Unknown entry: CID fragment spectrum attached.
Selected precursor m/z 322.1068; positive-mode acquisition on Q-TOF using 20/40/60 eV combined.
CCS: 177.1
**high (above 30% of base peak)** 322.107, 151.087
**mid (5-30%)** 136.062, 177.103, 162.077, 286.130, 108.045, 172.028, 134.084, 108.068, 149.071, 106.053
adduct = [M+H]+
neutral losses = ClH (hydrogen chloride) to 286.130
formula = C14H16ClN5O2
smiles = COc1ccc(N2CCN(c3cn[nH]c(=O)c3Cl)CC2)nc1
name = 4-chloro-5-[4-(5-methoxypyridin-2-yl)piperazin-1-yl]-2,3-dihydropyridazin-3-one
